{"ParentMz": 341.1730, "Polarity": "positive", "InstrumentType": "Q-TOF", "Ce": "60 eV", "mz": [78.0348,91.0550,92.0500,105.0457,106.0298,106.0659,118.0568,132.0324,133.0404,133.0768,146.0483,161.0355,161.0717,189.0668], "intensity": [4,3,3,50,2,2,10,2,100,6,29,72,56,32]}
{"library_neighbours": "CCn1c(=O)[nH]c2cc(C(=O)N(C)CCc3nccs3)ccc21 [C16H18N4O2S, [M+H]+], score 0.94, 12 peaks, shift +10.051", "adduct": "[M+H]+", "formula": "C17H20N6O2", "fragments": "189.0668 C10H9N2O2+, 161.0717 C9H9N2O+, 161.0355 C8H5N2O2+, 133.0768 C8H9N2+, 133.0404 C7H5N2O+, 105.0457 C6H5N2+, 78.0348 C5H4N+", "smiles": "C(=O)(c1ccc2c(c1)[nH]c(=O)n2CC)N1CCC(n2cncn2)CC1"}
